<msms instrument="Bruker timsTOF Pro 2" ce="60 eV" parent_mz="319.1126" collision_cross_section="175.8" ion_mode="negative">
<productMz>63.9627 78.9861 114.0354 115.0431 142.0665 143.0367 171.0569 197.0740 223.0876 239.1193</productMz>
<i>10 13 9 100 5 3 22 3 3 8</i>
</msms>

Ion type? [M-H]-. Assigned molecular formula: C16H20N2O3S. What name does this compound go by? N-(2-methanesulfonylcyclopentyl)-N-methyl-1H-indole-5-carboxamide. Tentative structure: CN(C(=O)c1ccc2[nH]ccc2c1)C1CCCC1S(C)(=O)=O.
